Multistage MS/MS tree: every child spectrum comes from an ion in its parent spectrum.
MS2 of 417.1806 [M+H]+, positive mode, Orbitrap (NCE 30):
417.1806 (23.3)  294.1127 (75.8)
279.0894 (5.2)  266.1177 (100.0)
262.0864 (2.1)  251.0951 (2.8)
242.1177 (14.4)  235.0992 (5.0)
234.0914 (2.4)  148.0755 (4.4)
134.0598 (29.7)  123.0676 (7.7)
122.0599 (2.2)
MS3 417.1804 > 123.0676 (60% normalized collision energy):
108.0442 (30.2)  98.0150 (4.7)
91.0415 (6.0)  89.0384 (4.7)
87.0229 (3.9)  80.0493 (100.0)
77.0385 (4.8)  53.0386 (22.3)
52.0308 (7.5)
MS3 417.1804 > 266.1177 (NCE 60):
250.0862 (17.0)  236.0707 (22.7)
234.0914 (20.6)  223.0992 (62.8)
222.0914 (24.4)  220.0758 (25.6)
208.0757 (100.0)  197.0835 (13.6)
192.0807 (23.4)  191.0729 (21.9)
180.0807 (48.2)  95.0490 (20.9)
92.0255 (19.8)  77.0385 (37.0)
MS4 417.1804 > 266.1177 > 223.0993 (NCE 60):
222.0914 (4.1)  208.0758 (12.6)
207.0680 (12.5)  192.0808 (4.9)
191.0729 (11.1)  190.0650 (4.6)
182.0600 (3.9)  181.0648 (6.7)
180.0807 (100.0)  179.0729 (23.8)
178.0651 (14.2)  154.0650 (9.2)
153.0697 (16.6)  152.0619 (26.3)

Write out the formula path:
C25H25N2O4+ -(C18H16NO3)-> C7H9NO+
C25H25N2O4+ -(C8H9NO2)-> C17H16NO2+ -(C2H3O)-> C15H13NO+
1. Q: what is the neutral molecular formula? C25H24N2O4
2. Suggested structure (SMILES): COc1ccc(NC2=CC(c3cccc(OC)c3)N(c3ccc(OC)cc3)C2=O)cc1
